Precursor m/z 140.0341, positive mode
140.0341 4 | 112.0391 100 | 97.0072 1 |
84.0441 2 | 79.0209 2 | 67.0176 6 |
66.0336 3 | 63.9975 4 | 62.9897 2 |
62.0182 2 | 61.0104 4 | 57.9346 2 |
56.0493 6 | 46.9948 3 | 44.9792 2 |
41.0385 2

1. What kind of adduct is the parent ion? [M+H]+
2. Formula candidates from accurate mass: C4H7F2NS (+0.7 ppm), C6H5NO3 (-0.9 ppm)
3. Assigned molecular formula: C6H5NO3
4. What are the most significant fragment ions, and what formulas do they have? 112.0391 C5H6NO2+
5. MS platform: Orbitrap ID-X
6. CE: NCE 45%
